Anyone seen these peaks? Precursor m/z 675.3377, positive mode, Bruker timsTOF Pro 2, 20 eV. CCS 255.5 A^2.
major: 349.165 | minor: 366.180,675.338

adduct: [2M+Na]+
formula: C18H22N4O2
precursor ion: C36H44N8NaO4+
fragments: 349.165 C18H22N4NaO2+
